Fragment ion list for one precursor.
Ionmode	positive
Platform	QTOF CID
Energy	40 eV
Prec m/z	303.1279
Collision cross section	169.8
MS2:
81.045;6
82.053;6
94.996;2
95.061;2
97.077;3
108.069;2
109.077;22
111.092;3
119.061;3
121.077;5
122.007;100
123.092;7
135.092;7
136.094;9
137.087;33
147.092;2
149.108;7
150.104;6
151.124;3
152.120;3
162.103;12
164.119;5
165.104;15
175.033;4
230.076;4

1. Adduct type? [M+H]+
2. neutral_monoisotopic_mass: 302.1201
3. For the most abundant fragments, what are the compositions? 165.104 C9H13N2O+, 122.007 C6H4NS+, 109.077 C6H9N2+
4. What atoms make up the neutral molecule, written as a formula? C15H18N4OS
5. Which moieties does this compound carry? secondary amine; nitrile; thiophene; imidazole
6. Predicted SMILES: CCn1ccnc1C1OCCC1NCc1cc(C#N)cs1
